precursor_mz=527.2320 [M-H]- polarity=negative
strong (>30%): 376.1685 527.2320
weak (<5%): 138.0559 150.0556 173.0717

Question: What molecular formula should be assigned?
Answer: C27H36N4O5S
Question: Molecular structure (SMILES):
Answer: CCS(=O)(=O)N1CCC(C(C)n2c(C)c(C(=O)NCc3c(OC)cc(C)[nH]c3=O)c3ccccc32)CC1
Question: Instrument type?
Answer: Orbitrap ID-X
Question: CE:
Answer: NCE 20
